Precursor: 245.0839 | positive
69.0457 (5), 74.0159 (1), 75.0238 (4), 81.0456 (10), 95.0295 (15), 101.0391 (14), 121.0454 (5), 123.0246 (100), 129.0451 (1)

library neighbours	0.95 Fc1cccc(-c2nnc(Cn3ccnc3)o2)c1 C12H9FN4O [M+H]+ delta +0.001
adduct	[M+H]+
neutral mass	244.0760
formula	C12H9FN4O
fragments	95.0295 C6H4F+, 69.0457 C3H5N2+
smiles	c1(-c2ccccc2F)nnc(Cn2ccnc2)o1
name	2-(2-fluorophenyl)-5-[(1H-imidazol-1-yl)methyl]-1,3,4-oxadiazole
instrument	Bruker timsTOF Pro 2
collision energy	40 eV
ccs	158.7
